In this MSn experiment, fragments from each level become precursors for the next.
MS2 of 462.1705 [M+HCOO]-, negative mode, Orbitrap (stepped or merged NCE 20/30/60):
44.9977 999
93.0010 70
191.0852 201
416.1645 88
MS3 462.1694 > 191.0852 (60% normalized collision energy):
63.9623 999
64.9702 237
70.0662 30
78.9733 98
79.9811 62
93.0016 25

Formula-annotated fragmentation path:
C22H28N3O6S- -(C15H13NO4)-> C7H15N2O2S-
{"formula": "C21H27N3O4S", "smiles": "CCS(=O)(=O)N1CCC(NC(=O)NCc2cccc(Oc3ccccc3)c2)CC1"}
